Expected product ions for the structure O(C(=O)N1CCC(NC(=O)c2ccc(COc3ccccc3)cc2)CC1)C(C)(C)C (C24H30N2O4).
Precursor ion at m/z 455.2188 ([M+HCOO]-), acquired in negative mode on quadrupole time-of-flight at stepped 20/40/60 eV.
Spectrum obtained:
216.1277 29
309.1631 17
309.1692 3
316.1787 28
409.2141 100
